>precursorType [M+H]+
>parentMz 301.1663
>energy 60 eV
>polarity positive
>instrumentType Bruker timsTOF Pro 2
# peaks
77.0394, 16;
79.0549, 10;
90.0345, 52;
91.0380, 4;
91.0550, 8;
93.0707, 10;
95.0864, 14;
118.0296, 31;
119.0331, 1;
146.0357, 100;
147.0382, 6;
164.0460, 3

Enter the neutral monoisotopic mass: 300.1586
Formula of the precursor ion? C16H21N4O2+
Product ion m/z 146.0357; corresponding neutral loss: C9H17NO
Diagnostic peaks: 77.0394 = phenyl
Which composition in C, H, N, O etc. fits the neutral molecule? C16H20N4O2
Q: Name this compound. N-{6-oxaspiro[4.5]decan-9-yl}-1H-1,2,3-benzotriazole-7-carboxamide
Resolved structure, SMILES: O=C(NC1CCOC2(CCCC2)C1)c1cccc2nn[nH]c12
